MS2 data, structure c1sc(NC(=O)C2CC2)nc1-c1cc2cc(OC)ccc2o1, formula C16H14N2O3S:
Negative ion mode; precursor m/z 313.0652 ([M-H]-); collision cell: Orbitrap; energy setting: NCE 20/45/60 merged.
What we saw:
[mass = 109.0402 | relInt = 31 / mass = 140.0170 | relInt = 4 / mass = 229.0075 | relInt = 21 | assignment = C11H5N2O2S- / mass = 230.0151 | relInt = 5 | assignment = C11H6N2O2S- / mass = 244.0307 | relInt = 8 | assignment = C12H8N2O2S- / mass = 245.0381 | relInt = 3 | assignment = C12H9N2O2S- / mass = 298.0411 | relInt = 32 | assignment = C15H10N2O3S- / mass = 313.0651 | relInt = 100 | assignment = C16H13N2O3S-]
